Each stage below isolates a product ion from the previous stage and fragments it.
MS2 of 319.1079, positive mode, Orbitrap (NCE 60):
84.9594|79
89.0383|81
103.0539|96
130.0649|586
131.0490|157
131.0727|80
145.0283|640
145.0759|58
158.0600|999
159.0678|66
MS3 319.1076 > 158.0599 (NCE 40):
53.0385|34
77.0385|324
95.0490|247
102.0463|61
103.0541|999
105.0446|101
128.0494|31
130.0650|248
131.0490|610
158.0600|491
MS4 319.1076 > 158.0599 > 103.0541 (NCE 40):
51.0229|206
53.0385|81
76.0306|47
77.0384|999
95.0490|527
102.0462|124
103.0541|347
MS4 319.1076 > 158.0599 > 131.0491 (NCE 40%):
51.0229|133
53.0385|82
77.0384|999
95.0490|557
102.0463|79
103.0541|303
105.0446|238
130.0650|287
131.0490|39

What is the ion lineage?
C19H15N2O3+ -(C9H7NO2)-> C10H8NO+ -(C2HNO)-> C8H7+
C19H15N2O3+ -(C9H7NO2)-> C10H8NO+ -(CHN)-> C9H7O+
{"adduct": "[M+H]+", "formula": "C19H14N2O3", "smiles": "O=C(NCc1ccc(-c2ccco2)nc1)c1cc2ccccc2o1"}
